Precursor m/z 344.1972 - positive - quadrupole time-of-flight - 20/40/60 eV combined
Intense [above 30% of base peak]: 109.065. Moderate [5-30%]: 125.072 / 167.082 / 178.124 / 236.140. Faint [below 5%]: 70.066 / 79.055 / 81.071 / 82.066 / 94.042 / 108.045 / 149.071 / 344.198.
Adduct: [M+H]+
Neutral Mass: 343.1896
Fragments: 236.140 C12H18N3O2+, 178.124 C11H16NO+, 109.065 C7H9O+
Formula: C19H25N3O3
Name: N-{[4-({1-[(5-ethylfuran-2-yl)methyl]pyrrolidin-3-yl}oxy)pyridin-2-yl]methyl}acetamide
Smiles: CCc1ccc(CN2CCC(Oc3ccnc(CNC(C)=O)c3)C2)o1
